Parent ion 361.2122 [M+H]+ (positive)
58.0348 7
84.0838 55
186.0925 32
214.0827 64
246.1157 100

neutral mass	360.2049
formula	C20H28N2O4
smiles	C1CCC(C(=O)OC)N1C(=O)c1ccc(CN2CC(C)OC(C)C2)cc1
instrument	Bruker timsTOF Pro 2
collision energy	40 eV
ccs	191.3
